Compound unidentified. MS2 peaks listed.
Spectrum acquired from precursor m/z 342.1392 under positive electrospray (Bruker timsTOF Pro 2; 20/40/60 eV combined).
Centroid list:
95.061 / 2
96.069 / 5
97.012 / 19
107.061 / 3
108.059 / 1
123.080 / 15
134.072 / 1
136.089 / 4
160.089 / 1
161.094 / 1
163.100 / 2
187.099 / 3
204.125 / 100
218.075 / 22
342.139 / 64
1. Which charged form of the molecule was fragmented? [M+H]+
2. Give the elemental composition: C17H19N5OS
3. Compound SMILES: Cc1cc(C)nc(-n2nc(C)cc2NC(=O)CCc2cccs2)n1
4. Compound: N-[1-(4,6-dimethylpyrimidin-2-yl)-3-methyl-1H-pyrazol-5-yl]-3-(thiophen-2-yl)propanamide
